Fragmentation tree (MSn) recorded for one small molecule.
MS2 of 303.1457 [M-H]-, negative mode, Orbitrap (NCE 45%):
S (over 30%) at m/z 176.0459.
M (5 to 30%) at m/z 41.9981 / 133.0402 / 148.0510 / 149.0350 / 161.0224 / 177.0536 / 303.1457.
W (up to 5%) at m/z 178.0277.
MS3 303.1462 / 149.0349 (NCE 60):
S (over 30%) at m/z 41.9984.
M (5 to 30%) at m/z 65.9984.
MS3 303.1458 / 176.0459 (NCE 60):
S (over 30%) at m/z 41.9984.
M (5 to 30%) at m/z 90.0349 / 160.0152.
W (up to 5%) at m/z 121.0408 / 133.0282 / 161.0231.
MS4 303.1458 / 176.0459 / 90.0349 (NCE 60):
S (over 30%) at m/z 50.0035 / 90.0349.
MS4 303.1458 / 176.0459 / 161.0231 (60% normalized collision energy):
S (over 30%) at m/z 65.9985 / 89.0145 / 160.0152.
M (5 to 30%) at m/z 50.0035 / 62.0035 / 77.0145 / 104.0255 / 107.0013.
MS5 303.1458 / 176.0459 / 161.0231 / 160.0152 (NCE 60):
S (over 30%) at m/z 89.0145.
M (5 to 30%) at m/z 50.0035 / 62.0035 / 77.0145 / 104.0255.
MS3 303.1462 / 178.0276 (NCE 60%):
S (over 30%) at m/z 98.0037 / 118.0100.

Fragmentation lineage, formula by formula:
C15H19N4O3-, minus C8H14N2O gives C7H5N2O2-
C15H19N4O3-, minus C7H13NO gives C8H6N3O2-, minus C2H2N2O2 gives C6H4N-
C15H19N4O3-, minus C7H13NO gives C8H6N3O2-, minus CH3 gives C7H3N3O2-, minus H gives C7H2N3O2-
Elemental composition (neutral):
C15H20N4O3
Which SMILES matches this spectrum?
CC1CCN(C(=O)C(=O)N2CCc3c(nc[nH]c3=O)C2)CC1
